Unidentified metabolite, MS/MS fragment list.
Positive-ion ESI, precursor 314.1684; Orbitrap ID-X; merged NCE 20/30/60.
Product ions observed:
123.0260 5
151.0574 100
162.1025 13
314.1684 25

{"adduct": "[M+H]+", "formula": "C18H23N3S", "name": "1-(PYRIDIN-2-YL)-4-[(4,5,6,7-TETRAHYDRO-1-BENZOTHIOPHEN-3-YL)METHYL]PIPERAZINE", "smiles": "c1ccc(N2CCN(Cc3csc4c3CCCC4)CC2)nc1"}
